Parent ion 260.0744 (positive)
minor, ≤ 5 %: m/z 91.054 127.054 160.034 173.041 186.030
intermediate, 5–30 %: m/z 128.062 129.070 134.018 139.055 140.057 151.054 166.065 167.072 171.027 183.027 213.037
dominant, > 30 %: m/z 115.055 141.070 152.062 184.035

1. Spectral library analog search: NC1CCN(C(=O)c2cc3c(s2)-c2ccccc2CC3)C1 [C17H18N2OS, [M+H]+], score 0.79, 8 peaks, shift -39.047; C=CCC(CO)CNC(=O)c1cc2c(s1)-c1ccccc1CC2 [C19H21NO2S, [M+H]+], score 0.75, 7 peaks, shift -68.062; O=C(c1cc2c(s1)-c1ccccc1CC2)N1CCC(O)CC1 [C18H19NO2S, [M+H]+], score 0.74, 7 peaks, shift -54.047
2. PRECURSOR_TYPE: [M+H]+
3. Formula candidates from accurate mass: C14H13NO2S (+1.6 ppm), C6H17N3O4S2 (+4.2 ppm), C9H14ClN5S (+4.9 ppm), C8H15F2NO4S (-7.2 ppm), C6H18ClN5S2 (-8.1 ppm); 22 CHNOPSFCl formulas within 10 ppm
4. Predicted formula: C14H13NO2S
5. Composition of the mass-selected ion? C14H14NO2S+
6. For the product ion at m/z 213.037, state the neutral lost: CH5NO
7. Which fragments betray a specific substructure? 91.054 = benzyl/tropylium
8. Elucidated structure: CONC(=O)c1cc2c(s1)-c1ccccc1CC2
9. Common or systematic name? N-methoxy-4H,5H-naphtho[1,2-b]thiophene-2-carboxamide
10. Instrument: Bruker timsTOF Pro 2
11. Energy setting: 60 eV
12. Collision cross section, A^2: 156.4
